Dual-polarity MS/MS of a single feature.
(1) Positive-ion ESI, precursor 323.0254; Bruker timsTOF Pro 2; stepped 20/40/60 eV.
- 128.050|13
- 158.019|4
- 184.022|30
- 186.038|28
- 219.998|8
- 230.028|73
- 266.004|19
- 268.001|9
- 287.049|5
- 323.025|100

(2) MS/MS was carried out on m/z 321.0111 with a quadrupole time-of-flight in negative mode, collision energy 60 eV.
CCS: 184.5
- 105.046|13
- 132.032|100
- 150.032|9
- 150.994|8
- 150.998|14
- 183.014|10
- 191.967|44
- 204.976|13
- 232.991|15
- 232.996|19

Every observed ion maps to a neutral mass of 322.0181 from 323.0254 as [M+H]+; 322.0184 from 321.0111 as [M-H]-.
Molecular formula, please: C14H11ClN2O3S. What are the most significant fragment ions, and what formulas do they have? from the [M+H]+ precursor, 266.004 C12H9ClNO2S+; 230.028 C12H8NO2S+; 219.998 C11H7ClNS+; 186.038 C11H8NS+; 184.022 C11H6NS+. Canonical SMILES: c1(C=Cc2ccc(C(=O)O)cc2Cl)ncc(C(=O)NC)s1.
